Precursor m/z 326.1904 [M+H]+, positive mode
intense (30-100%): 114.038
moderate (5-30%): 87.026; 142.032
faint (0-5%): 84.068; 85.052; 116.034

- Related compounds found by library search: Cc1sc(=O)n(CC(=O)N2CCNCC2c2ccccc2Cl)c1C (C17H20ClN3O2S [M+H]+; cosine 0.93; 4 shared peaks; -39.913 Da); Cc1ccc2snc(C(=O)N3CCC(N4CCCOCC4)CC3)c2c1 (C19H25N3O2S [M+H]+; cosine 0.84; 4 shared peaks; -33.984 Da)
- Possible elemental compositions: C9H27N9S2 (+0.1 ppm), C16H27N3O2S (+2.2 ppm), C21H24FNO (-3.3 ppm), C11H28ClN7S (+4.9 ppm), C13H25F2N3O4 (+5.6 ppm); 26 CHNOPSFCl formulas within 10 ppm
- What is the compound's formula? C16H27N3O2S
- Formula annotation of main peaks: 142.032 C6H8NOS+, 114.038 C5H8NS+, 85.052 C4H7NO+
- Which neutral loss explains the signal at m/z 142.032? C10H20N2O
- Deduced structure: Cc1sc(=O)n(CC(=O)NCCNC2CCCCCC2)c1C
- What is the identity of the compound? N-[2-(cycloheptylamino)ethyl]-2-(4,5-dimethyl-2-oxo-2,3-dihydro-1,3-thiazol-3-yl)acetamide
- Which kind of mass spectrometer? Bruker timsTOF Pro 2
- Which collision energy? 60 eV
- Collision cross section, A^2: 176.8
